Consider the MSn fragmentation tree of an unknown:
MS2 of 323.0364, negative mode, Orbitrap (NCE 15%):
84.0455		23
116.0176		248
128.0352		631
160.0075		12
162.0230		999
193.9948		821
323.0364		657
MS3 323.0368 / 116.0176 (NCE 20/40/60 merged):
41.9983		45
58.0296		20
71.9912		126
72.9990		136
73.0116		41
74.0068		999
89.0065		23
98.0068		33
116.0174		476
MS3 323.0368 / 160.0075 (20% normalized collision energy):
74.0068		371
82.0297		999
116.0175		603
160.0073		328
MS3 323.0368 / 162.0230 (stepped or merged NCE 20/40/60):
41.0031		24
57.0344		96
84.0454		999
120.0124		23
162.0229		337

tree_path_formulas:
C10H15N2O6S2-, minus C6H9NO5S gives C4H6NOS-
C10H15N2O6S2-, minus C5H9NO3S gives C5H6NO3S-
C10H15N2O6S2-, minus C5H7NO3S gives C5H8NO3S-
How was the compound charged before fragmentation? [M-H]-
Write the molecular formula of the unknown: C10H16N2O6S2
Candidate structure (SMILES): CC(=O)NC(CSSCC(NC(C)=O)C(=O)O)C(=O)O
Record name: N,N'-Diacetyl-L-cystine
